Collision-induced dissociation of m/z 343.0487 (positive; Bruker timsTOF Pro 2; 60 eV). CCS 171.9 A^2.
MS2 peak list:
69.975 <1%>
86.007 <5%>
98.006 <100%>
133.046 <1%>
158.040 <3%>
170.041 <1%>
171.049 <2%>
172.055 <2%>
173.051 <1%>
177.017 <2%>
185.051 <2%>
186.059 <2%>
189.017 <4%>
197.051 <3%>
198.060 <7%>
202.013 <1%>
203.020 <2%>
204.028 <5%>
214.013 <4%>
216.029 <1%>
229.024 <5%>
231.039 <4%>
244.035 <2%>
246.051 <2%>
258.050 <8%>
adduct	[M+H]+
formula	C16H11FN4S2
smiles	n1ccsc1CNc1ncnc2scc(-c3ccc(F)cc3)c12
